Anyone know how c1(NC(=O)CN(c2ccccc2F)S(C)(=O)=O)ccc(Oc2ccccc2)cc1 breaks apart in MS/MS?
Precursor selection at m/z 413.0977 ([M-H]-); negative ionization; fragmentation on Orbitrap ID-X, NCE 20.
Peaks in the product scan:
[63.962, 11];
[78.986, 100];
[143.061, 10];
[185.061, 3];
[228.014, 3];
[285.103, 29];
[329.130, 6];
[335.120, 48]
